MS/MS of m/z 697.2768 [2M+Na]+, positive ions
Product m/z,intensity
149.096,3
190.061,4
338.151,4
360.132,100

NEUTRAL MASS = 337.1426
FORMULA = C19H19N3O3
SMILES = CCC(NC(=O)c1cnc2ccccn2c1=O)c1ccc(OC)cc1
INSTRUMENT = Bruker timsTOF Pro 2
COLLISION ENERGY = 20 eV
CCS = 264.4
